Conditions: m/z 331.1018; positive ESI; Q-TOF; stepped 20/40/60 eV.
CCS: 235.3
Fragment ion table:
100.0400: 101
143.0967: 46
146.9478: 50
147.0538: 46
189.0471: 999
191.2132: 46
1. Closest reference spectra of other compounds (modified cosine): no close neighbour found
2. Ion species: [M+H]+
3. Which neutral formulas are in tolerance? C9H19ClN4O7 (+0.9 ppm), C16H15FN4OS (-1.6 ppm), C10H15ClN8O3 (-3.2 ppm), C12H17F3O7 (+5.7 ppm), C10H14N6O7 (+6.4 ppm); 75 CHNOPSFCl formulas within 10 ppm
4. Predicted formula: C16H15FN4OS
5. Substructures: amide; benzene ring; pyrazole; thiazole; aryl fluoride
6. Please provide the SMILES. s1c(CN(C)C(=O)c2ccc(-n3cccn3)c(F)c2)cnc1C
